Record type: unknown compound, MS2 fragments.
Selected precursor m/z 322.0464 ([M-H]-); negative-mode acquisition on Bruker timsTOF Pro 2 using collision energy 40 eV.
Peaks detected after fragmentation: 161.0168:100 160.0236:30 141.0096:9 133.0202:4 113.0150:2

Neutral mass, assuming [M-H]-: 322.0464 + 1.0073 = 323.0537 Da.
Taking C17H10FN3OS from the 82 candidates at 10 ppm (+2.5 ppm error, RDBE 14).
Which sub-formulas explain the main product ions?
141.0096 C8HN2O-, loss of C9H8FNS
133.0202 C7H2FN2-, loss of C10H7NOS
Compound: N-(2-cyano-4-fluorophenyl)-2-phenyl-1,3-thiazole-5-carboxamide. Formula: C17H10FN3OS. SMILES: N#Cc1cc(F)ccc1NC(=O)c1cnc(-c2ccccc2)s1.
